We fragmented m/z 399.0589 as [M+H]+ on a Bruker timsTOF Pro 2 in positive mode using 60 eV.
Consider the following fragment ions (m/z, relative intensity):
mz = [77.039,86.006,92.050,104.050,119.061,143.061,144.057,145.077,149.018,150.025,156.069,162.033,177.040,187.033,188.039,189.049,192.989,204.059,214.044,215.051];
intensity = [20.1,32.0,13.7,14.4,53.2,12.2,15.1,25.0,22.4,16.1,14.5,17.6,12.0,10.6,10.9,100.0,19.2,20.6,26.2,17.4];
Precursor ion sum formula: C18H15N4O3S2+
Class-specific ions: 77.039 = phenyl
Proposed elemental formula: C18H14N4O3S2
What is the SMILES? CC(=O)N(c1ccccc1)c1nc(Cn2nc(-c3cccs3)oc2=O)cs1
Title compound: N-(4-{[2-oxo-5-(thiophen-2-yl)-2,3-dihydro-1,3,4-oxadiazol-3-yl]methyl}-1,3-thiazol-2-yl)-N-phenylacetamide
